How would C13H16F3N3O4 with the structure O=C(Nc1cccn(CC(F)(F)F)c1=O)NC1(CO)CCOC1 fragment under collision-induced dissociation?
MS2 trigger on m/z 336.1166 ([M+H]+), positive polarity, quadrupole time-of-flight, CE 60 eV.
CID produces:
m/z 83.051 intensité 815 | m/z 140.989 intensité 66 | m/z 143.042 intensité 953 C6H5F2N2+ | m/z 169.025 intensité 66 | m/z 174.057 intensité 609 | m/z 184.046 intensité 103 | m/z 193.058 intensité 999 C7H8F3N2O+ | m/z 255.984 intensité 103
